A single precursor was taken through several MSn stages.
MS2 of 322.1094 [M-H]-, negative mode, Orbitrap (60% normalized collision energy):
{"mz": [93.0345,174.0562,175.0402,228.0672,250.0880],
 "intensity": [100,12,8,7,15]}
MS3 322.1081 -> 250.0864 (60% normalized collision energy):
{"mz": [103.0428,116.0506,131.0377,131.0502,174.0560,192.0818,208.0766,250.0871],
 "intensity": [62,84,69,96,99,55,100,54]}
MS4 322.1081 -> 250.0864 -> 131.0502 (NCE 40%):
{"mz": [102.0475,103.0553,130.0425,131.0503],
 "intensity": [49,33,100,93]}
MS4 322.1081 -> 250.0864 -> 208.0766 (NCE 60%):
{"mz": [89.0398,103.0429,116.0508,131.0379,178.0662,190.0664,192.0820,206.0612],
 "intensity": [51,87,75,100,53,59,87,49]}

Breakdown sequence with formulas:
C19H16NO4- -(C3H4O2)-> C16H12NO2- -(C7H5NO)-> C9H7O-
C19H16NO4- -(C3H4O2)-> C16H12NO2- -(C2H2O)-> C14H10NO-
Formula: C19H17NO4
Smiles: Cc1cc(=O)oc2cc(NC(=O)C(C)Oc3ccccc3)ccc12
